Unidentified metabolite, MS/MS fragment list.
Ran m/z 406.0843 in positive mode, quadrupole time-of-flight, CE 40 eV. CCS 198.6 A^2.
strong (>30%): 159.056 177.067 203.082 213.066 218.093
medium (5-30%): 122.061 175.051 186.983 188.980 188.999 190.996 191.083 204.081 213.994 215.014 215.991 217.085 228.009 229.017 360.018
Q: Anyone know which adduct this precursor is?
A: [M+H]+
Q: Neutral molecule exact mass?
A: 405.0759
Q: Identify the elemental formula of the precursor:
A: C18H18Cl2N5O2+
Q: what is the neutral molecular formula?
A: C18H17Cl2N5O2
Q: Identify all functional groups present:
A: amide; aniline nitrogen; pyridine; piperazine; aryl chloride
Q: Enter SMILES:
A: Cc1cc(C(=O)N2CCN(c3ncc(Cl)cc3Cl)CC2)c2c(C)noc2n1
